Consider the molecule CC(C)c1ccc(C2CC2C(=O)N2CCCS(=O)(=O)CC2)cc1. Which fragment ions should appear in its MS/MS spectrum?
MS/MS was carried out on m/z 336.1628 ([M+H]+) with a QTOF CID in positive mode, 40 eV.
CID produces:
115.0545(3.4) C9H7+
117.0701(26.9) C9H9+
127.0546(37.8) C10H7+
145.0652(100.0) C10H9O+
150.0583(2.9) C5H12NO2S+
